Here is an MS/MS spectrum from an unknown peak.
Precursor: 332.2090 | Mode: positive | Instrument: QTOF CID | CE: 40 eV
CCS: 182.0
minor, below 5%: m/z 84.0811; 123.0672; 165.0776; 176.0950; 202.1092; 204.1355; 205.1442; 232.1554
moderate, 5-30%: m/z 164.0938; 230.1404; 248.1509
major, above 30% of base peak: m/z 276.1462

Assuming [M+H]+, subtracting the adduct gives 332.2090 - 1.0073 = 331.2017 Da for the neutral.
With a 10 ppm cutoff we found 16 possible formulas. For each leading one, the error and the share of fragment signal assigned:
C15H30N3O3P -2.3 ppm, 100%
C17H25N5O2 +2.7 ppm, 100%
C16H30ClN3O2 -2.8 ppm, 98%
C16H29NO6 +6.8 ppm, 94%
C14H26F5N3 -9.0 ppm, 82%
Fragment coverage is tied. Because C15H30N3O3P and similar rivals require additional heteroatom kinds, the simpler C17H25N5O2 is chosen (+2.7 ppm; RDBE 8).
Breaking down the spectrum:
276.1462 C13H18N5O2+, loss of butene (C4H8)
248.1509 C12H18N5O+, loss of C5H8O
232.1554 C12H18N5+, loss of C5H8O2 (Boc group as isobutene + CO2)
230.1404 C12H16N5+, loss of C5H10O2
164.0938 C7H10N5+, loss of C10H16O2
84.0811 C5H10N+, loss of C12H16N4O2; tetrahydropyridinium (piperidine type)
Here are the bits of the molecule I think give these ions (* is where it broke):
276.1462 *OC(=O)C1CCCCN1c1cc(CC)nc2ncnn12
232.1554 *C1CCCCN1c1cc(CC)nc2ncnn12
230.1404 *C1CCCCN1c1cc(CC)nc2ncnn12
164.0938 *N(*)c1cc(CC)nc2ncnn12
Taken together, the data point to CCc1cc(N2CCCCC2C(=O)OC(C)(C)C)n2ncnc2n1 (C17H25N5O2).
